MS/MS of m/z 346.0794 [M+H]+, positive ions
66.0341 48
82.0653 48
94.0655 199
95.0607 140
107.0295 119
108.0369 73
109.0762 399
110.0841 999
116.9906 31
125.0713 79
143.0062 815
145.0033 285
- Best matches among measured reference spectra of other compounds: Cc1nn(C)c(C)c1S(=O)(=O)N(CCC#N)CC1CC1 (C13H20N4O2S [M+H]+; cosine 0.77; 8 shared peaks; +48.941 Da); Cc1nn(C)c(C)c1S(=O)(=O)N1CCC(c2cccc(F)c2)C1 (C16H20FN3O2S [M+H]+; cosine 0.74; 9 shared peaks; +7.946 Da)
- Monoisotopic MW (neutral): 345.0714
- Which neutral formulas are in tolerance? C12H16N3O7P (-1.3 ppm), C14H17ClFN3O2S (+2.1 ppm), C10H15F3N3O5P (+5.7 ppm), C10H21FN3O3PS2 (-7.2 ppm), C14H14ClF2N3O3 (+8.5 ppm); 93 CHNOPSFCl formulas within 10 ppm
- Formula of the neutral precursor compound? C14H17ClFN3O2S
- Fragment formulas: 143.0062 C7H5ClF+; 110.0841 C6H10N2+; 109.0762 C6H9N2+; 95.0607 C5H7N2+; 94.0655 C6H8N+
- What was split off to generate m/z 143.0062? C7H13N3O2S
- Inferred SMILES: c1(CN(C)S(=O)(=O)c2c(C)nn(C)c2C)ccc(F)cc1Cl
- Which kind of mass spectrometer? Bruker timsTOF Pro 2
- Which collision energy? 60 eV
- CCS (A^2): 168.2
